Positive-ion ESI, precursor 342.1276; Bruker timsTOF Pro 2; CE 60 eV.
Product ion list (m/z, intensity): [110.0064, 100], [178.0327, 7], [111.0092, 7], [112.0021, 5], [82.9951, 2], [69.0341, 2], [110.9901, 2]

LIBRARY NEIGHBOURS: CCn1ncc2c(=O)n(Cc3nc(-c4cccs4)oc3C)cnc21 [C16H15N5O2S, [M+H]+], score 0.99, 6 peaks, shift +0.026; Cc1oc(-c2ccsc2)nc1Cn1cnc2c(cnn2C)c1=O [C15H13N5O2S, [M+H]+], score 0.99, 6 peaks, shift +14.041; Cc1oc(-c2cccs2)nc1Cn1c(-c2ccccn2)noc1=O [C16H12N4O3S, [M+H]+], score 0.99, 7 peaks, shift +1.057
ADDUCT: [M+H]+
NEUTRAL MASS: 341.1198
FORMULA: C18H19N3O2S
PRECURSOR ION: C18H20N3O2S+
GROUPS: amide, tertiary amine, benzene ring, thiophene
SMILES: s1ccc(-c2nc(CN(C)CC(=O)Nc3ccccc3)c(C)o2)c1
